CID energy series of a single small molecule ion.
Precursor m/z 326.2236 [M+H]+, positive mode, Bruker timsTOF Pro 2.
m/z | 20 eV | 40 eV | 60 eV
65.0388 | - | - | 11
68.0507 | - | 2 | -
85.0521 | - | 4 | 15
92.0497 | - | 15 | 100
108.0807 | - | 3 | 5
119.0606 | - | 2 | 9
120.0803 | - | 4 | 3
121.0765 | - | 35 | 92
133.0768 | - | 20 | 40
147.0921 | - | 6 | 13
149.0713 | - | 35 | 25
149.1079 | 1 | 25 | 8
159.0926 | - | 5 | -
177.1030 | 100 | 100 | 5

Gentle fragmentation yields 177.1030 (C10H13N2O+) as the main ion, while stronger fragmentation makes 92.0497 (C6H6N+) the main ion.
Give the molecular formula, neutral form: C20H27N3O
Annotated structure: c1cccc(C)c1CC(C)NCc1cccnc1N1CCOCC1
